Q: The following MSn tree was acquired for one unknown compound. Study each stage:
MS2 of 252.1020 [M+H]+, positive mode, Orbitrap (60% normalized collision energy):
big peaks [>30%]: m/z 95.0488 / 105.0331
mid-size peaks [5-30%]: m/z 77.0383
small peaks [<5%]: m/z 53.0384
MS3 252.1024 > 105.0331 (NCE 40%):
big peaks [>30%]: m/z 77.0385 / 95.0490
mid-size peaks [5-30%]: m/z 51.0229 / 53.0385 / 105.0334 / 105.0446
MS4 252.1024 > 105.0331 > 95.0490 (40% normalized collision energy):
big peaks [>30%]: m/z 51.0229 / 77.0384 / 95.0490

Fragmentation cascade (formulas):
C16H14NO2+ -(C9H9NO)-> C7H5O+
formula: C16H13NO2
class: Indoles and derivatives / Benzoylindoles
smiles: COc1ccc2[nH]c(C(=O)c3ccccc3)cc2c1
